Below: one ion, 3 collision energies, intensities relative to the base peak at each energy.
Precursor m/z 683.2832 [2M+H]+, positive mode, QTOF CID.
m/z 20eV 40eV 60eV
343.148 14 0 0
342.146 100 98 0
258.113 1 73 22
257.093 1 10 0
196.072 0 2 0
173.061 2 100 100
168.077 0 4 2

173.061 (C11H9O2+) becomes the base peak at high energy, while 342.146 (C18H20N3O4+) holds that role at low energy.
- Top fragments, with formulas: 342.146 C18H20N3O4+; 258.113 C15H16NO3+; 173.061 C11H9O2+
- Deduce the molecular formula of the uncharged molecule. C18H19N3O4
- Report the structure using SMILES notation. Cc1nnc(C2COCCN2C(=O)c2cc3cc(C)c(C)cc3o2)o1
